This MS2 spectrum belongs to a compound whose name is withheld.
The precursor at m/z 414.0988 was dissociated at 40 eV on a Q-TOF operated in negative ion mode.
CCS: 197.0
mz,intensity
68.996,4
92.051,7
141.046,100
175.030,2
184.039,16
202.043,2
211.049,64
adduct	[M-H]-
formula	C20H13F4N5O
smiles	O=C(Nc1ccc(-n2cccn2)c(F)c1)c1cnn(-c2ccccc2)c1C(F)(F)F
